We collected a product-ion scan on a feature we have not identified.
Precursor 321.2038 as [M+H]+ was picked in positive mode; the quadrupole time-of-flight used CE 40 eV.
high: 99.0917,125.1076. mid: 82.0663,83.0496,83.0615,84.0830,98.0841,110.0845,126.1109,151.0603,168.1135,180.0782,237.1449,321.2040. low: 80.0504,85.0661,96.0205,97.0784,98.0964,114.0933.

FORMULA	C15H24N6O2
SMILES	O=C(NCC1CN2CCN1CC2)c1cn(C2CCOCC2)nn1
NAME	N-({1,4-diazabicyclo[2.2.2]octan-2-yl}methyl)-1-(oxan-4-yl)-1H-1,2,3-triazole-4-carboxamide
